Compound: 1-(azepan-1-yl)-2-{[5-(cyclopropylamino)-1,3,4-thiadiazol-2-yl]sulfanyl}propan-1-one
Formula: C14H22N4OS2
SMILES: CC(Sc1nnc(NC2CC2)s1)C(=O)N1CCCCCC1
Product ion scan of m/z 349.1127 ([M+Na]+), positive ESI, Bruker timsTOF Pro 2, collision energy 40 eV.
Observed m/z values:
intermediate: 88.0484 98.0972 [C6H12N+] 118.0632 [C6H9NNa+] 138.0933 149.0841 176.1032 [C9H15NNaO+] 176.1093 177.1112 178.1121 183.0636 195.9979 [C5H7N3NaS2+] | dominant: 120.0784 [C6H11NNa+]
CCS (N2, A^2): 181.7
